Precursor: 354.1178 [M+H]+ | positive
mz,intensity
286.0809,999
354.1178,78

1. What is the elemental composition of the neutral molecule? C18H16FN5S
2. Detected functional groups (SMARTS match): benzene ring, thiophene, imidazole, pyrimidine, aryl fluoride
3. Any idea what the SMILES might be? Fc1ccc(-c2csc3ncnc(NCCCn4ccnc4)c23)cc1
4. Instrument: Orbitrap ID-X
5. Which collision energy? NCE 15
